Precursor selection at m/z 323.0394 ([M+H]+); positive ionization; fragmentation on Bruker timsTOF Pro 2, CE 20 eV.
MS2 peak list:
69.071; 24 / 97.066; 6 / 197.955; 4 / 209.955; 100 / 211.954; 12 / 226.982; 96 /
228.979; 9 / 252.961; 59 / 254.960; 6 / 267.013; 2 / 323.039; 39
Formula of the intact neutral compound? C14H15BrN2O2. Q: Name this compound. N-[(5-bromo-1,3-benzoxazol-2-yl)methyl]-2-cyclopropylpropanamide. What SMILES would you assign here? c12ccc(Br)cc1nc(CNC(=O)C(C)C1CC1)o2.
